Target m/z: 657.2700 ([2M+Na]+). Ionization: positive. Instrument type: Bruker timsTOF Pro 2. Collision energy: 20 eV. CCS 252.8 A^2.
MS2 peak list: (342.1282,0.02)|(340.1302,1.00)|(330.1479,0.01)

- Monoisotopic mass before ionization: 317.1409
- What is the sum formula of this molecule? C13H23N3O4S
